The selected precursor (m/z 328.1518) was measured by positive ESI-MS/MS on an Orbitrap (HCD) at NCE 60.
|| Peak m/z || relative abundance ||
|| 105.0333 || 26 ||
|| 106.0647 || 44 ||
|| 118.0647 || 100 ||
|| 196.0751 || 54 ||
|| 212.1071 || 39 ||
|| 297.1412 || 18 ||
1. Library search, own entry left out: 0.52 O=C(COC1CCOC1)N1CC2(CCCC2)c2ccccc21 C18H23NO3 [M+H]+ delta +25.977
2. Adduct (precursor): [M+Na]+
3. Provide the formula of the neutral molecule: C17H23NO4
4. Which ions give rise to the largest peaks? 212.1071 C14H14NO+, 118.0647 C8H8N+, 106.0647 C7H8N+
5. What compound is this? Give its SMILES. C(NC(=O)OCc1ccccc1)(C(=O)OC)C1CCCCC1
